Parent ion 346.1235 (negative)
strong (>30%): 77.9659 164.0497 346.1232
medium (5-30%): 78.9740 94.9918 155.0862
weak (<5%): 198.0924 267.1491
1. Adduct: [M-H]-
2. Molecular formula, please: C17H21N3O3S
3. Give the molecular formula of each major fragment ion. 164.0497 C4H10N3O2S-, 78.9740 HNO2S-, 77.9659 NO2S-
4. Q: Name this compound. 4-[3-(naphthalen-2-yl)propanoyl]piperazine-1-sulfonamide
5. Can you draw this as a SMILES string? NS(=O)(=O)N1CCN(C(=O)CCc2ccc3ccccc3c2)CC1
6. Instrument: Bruker timsTOF Pro 2
7. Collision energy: stepped 20/40/60 eV
8. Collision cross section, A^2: 191.8
